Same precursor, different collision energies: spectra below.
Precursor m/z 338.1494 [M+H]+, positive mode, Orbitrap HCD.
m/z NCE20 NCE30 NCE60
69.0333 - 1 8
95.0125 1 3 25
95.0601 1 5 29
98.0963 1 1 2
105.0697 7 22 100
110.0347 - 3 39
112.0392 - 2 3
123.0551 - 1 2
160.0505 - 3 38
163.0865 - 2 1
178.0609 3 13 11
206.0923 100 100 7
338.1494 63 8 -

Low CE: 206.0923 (C10H12N3O2+) most intense. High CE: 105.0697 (C8H9+) most intense.
{"fragments": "206.0923 C10H12N3O2+; 178.0609 C8H8N3O2+; 160.0505 C8H6N3O+; 105.0697 C8H9+; 95.0601 C5H7N2+", "formula": "C19H19N3O3", "smiles": "Cc1ccccc1CC(=O)N1CCC(c2noc(-c3ccco3)n2)C1"}
